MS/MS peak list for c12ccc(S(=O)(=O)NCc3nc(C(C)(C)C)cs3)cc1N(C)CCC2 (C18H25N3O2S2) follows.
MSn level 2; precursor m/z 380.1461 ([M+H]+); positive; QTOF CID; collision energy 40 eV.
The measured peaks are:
mz <- c(99.0265, 113.0425, 118.0656, 127.0578, 146.0967, 154.0688, 226.0777, 299.1585)
relInt <- c(6, 15, 5, 4, 72, 100, 6, 22)
annotation <- c(NA, NA, "C8H8N+", NA, "C10H12N+", "C8H12NS+", NA, NA)
CCS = 195.3
